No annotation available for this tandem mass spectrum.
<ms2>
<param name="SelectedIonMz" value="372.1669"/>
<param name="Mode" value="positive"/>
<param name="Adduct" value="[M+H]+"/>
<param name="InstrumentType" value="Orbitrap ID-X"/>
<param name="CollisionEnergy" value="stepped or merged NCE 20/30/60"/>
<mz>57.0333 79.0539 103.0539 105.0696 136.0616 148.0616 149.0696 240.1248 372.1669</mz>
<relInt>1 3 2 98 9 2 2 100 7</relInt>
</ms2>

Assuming [M+H]+, what neutral mass results? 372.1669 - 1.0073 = 371.1596 Da.
Neutral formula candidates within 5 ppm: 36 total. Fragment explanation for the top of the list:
C18H21N5O4 +0.7 ppm, 100%
C19H17N9 -2.9 ppm, 100%
C12H22N9O3P +3.5 ppm, 100%
While C18H21N5O4 and C19H17N9 explain an equal share of the peaks, the assignment goes to C18H21N5O4 (+0.7 ppm, RDBE 11).
Sub-formulas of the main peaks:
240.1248 C13H14N5+, loss of an anhydropentose (C5H8O4)
136.0616 C5H6N5+, loss of C13H16O4; protonated adenine
105.0696 C8H9+, loss of C10H13N5O4
79.0539 C6H7+, loss of C12H15N5O4
Solution: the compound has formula C18H21N5O4 and SMILES OCC1OC(n2cnc3c(NCCc4ccccc4)ncnc32)C(O)C1O.
